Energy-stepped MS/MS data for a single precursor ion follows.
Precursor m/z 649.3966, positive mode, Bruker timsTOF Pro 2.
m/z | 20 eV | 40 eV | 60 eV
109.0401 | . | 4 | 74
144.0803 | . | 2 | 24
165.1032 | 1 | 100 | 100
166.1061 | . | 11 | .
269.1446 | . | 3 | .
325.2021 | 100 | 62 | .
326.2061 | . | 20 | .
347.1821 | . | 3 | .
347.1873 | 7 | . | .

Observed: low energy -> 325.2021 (C19H25N4O+) base peak; high energy -> 165.1032 (C9H13N2O+) base peak.
Q: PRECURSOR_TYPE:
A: [2M+H]+
Q: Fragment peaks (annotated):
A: 325.2021 C19H25N4O+; 165.1032 C9H13N2O+; 144.0803 C10H10N+; 109.0401 C5H5N2O+
Q: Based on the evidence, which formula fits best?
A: C19H24N4O
Q: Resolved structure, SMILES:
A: CCC(C)n1ncc(C(=O)NCCc2c[nH]c3ccccc23)c1C
